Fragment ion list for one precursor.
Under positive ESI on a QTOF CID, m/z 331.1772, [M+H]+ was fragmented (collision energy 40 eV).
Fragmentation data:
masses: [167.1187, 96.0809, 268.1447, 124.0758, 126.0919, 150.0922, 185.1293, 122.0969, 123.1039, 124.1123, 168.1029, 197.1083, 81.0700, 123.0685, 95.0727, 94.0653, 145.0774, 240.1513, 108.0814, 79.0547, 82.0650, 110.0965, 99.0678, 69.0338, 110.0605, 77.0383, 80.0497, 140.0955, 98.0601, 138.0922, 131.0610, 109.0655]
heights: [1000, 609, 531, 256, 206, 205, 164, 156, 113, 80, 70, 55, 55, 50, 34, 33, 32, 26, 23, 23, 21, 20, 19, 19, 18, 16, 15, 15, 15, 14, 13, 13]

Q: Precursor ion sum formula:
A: C17H23N4O3+
Q: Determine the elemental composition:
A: C17H22N4O3
Q: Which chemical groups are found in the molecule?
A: amide; alcohol; tertiary amine; nitrile; benzene ring; piperidine
Q: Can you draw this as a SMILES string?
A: CC(C(=O)Nc1ccccc1C#N)N1CCCC(O)(CC(N)=O)C1
